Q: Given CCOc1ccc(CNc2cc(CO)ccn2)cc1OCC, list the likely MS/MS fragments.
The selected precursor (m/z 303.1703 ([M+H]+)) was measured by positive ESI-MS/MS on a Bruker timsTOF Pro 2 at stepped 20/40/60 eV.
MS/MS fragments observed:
ions = [(77.0385, 10), (105.0338, 6), (108.0447, 3), (123.0444, 100), (137.0714, 33), (151.0759, 28), (179.1071, 51), (257.1278, 3), (303.1706, 11)]
